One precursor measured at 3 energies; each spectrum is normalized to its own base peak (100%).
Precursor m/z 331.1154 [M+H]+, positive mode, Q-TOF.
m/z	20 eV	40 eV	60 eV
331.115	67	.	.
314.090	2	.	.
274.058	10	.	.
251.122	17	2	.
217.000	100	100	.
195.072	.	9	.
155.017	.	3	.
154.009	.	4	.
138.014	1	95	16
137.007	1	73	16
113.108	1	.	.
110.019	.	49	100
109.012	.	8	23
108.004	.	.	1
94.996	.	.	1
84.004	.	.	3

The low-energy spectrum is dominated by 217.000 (C8H9O3S2+), the high-energy spectrum by 110.019 (C6H6S+).
1. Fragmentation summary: 251.122 C13H19N2OS+, 217.000 C8H9O3S2+, 138.014 C7H6OS+, 137.007 C7H5OS+, 110.019 C6H6S+, 109.012 C6H5S+
2. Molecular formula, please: C14H22N2O3S2
3. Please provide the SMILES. Cc1sc(C(=O)N2CC(C)NC(C)C2)cc1CS(C)(=O)=O
